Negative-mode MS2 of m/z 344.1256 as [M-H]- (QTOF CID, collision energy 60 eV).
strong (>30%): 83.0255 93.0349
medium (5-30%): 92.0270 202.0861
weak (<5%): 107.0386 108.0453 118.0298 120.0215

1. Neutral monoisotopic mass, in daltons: 345.1325
2. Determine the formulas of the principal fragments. 202.0861 C12H12NO2-, 120.0215 C5H2N3O-, 93.0349 C6H5O-, 92.0270 C4H2N3-, 83.0255 C3H3N2O-
3. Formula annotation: C17H19N3O5
4. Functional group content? carboxylic acid, amide, benzene ring
5. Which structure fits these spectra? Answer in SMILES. Cc1nc(C2(NC(=O)c3ccc(OCC(=O)O)cc3)CCCC2)no1
